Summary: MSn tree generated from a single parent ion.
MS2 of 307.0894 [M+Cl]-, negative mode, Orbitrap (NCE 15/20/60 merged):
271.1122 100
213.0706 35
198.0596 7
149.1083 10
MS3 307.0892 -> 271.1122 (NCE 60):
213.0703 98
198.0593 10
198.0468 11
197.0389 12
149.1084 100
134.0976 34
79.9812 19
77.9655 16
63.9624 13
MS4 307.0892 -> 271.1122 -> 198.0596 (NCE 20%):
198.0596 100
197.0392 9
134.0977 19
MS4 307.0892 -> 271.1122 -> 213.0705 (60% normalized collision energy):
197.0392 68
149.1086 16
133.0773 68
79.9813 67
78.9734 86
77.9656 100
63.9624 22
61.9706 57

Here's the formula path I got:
C12H20ClN2O3S- -(ClH)-> C12H19N2O3S- -(C3H7NO)-> C9H12NO2S-
C12H20ClN2O3S- -(ClH)-> C12H19N2O3S- -(C3H6O)-> C9H13N2O2S-
formula: C12H20N2O3S
smiles: CC(O)CNS(=O)(=O)c1ccc(C(C)(C)C)nc1
